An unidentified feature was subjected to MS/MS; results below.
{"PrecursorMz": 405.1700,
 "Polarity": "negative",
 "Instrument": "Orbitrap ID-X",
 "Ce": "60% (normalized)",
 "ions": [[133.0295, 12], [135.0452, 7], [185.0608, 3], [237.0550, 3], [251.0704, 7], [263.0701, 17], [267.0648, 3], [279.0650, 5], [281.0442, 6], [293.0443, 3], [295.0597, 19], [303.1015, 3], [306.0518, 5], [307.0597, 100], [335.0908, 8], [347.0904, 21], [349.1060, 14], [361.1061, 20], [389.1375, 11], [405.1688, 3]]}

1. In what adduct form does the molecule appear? [M-H]-
2. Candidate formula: C25H26O5
3. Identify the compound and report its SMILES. CC(C)=CCc1c(O)c(CC=C(C)C)c2occ(-c3ccc(O)cc3)c(=O)c2c1O
4. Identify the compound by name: 6,8-diprenylgenistein
